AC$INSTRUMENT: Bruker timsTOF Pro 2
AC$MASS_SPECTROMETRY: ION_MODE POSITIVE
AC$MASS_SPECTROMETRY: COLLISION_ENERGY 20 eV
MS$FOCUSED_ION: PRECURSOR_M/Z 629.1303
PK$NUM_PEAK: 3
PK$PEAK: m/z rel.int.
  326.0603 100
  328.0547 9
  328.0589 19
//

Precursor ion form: [2M+Na]+. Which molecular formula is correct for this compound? C13H18ClNO3S.
